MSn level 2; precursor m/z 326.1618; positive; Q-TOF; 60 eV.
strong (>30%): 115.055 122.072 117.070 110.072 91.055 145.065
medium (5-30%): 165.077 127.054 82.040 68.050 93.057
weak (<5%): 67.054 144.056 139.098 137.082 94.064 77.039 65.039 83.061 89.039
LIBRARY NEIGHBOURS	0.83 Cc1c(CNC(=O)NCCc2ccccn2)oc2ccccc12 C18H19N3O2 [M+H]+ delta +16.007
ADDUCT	[M+H]+
FORMULA	C17H19N5O2
RDBE	11
GROUPS	urea, benzene ring, furan
SMILES	CC(NC(=O)NCc1nnc2n1CCC2)c1cc2ccccc2o1
